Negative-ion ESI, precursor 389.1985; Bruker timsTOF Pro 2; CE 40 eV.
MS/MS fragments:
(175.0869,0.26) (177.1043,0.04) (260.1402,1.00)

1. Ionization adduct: [M-H]-
2. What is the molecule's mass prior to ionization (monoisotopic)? 390.2056
3. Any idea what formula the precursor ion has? C23H25N4O2-
4. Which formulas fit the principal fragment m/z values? 260.1402 C14H18N3O2-, 177.1043 C10H13N2O-, 175.0869 C10H11N2O-
5. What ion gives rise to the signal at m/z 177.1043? C10H13N2O-
6. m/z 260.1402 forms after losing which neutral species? C9H7N
7. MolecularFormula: C23H26N4O2
8. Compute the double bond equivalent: 13
9. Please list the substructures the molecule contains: amide; tertiary amine; benzene ring; indole
10. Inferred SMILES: CCN(CC(=O)Nc1cccc(C(=O)NC2CC2)c1)Cc1ccc2[nH]ccc2c1
